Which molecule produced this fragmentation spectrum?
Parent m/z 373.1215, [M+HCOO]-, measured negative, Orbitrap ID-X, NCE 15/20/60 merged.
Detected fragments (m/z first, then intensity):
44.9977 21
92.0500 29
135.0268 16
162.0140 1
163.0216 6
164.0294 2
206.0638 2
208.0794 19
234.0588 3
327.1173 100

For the [M+HCOO]- case the neutral comes to 373.1215 - 44.9982 = 328.1233 Da.
Taking C18H20N2O2S from the 31 candidates at 5 ppm (-3.8 ppm error, RDBE 10).
Proposed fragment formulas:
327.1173 C18H19N2O2S-, loss of formic acid from the adduct (CH2O2)
234.0588 C12H12NO2S-, loss of C7H9NO2
208.0794 C11H14NOS-, loss of C8H7NO3
163.0216 C9H7OS-, loss of C10H14N2O3
135.0268 C8H7S-, loss of C11H14N2O4
92.0500 C6H6N-, loss of C13H15NO4S
Fragments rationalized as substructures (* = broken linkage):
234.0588 *C(=O)C1CCc2sc(C(=O)N(C)C)cc2C1
208.0794 *C1CCc2sc(C(=O)N(C)C)cc2C1
135.0268 *c1cc2c(s1)CCC(*)C2
92.0500 *Nc1ccccc1
The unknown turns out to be N2,N2-DIMETHYL-N5-PHENYL-4,5,6,7-TETRAHYDRO-1-BENZOTHIOPHENE-2,5-DICARBOXAMIDE; its formula is C18H20N2O2S and its SMILES is CN(C)C(=O)c1cc2c(s1)CCC(C(=O)Nc1ccccc1)C2.
